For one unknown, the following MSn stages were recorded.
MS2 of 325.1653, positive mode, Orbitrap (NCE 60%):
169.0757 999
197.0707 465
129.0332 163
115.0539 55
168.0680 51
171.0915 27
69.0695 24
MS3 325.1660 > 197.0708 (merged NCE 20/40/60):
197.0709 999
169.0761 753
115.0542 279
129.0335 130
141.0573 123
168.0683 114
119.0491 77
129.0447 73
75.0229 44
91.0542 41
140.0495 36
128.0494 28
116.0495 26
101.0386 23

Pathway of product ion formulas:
C18H21N4O2+ -(C6H12N2O)-> C12H9N2O+
{"adduct": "[M+H]+", "formula": "C18H20N4O2", "smiles": "Cc1ccc(-c2ccc(C(=O)NC3CCC(C(N)=O)C3)cc2)nn1"}
